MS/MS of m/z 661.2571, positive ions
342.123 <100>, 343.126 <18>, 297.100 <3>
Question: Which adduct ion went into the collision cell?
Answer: [2M+Na]+
Question: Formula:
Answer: C16H18FN3O3
Question: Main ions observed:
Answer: 342.123 C16H18FN3NaO3+
Question: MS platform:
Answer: Bruker timsTOF Pro 2
Question: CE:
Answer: 40 eV
Question: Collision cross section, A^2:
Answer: 248.2
